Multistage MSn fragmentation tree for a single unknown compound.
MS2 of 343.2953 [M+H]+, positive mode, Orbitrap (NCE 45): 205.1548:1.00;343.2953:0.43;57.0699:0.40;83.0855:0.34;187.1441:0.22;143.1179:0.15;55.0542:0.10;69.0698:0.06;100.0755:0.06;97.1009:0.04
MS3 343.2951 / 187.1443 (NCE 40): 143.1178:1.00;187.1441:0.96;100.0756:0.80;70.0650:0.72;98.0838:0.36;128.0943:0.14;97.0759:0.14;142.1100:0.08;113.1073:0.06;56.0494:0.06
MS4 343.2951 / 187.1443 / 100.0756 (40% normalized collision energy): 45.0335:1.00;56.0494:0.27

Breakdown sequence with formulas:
C19H39N2O3+, minus C10H20O gives C9H19N2O2+, minus C4H9NO gives C5H10NO+
FORMULA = C19H38N2O3
SMILES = CC(C)(C)C1CCC(OCC(O)CN2CCN(CCO)CC2)CC1
